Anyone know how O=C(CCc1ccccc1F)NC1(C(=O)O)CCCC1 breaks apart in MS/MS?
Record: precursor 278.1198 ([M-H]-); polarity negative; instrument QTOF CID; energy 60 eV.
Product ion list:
| m/z | rel. int. | ion |
|---|---|---|
| 75.0235 | 16 | C6H3- |
| 95.0293 | 14 | C6H4F- |
| 116.0486 | 3 |  |
| 116.0515 | 5 |  |
| 128.0722 | 100 | C6H10NO2- |
| 144.0445 | 14 | C9H6NO- |
| 144.0482 | 3 |  |
| 146.0620 | 3 |  |
Ion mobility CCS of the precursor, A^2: 169.6
